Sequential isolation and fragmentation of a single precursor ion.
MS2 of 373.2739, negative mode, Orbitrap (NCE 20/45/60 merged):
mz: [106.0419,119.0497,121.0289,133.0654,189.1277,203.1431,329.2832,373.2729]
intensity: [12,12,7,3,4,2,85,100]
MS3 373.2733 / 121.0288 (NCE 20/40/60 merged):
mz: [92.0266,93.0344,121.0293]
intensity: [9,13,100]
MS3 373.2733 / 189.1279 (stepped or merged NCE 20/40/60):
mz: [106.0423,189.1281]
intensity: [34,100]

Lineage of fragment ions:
C24H37O3-, minus C17H32O gives C7H5O2-
C24H37O3-, minus C11H20O2 gives C13H17O-
ADDUCT: [M-H]-
FORMULA: C24H38O3
CLASS: Benzenoids > Benzene and substituted derivatives > Benzoic acids and derivatives
NAME: Ginkgolic acid C17:1
SMILES: CCCCCCC=CCCCCCCCCCc1cccc(O)c1C(=O)O
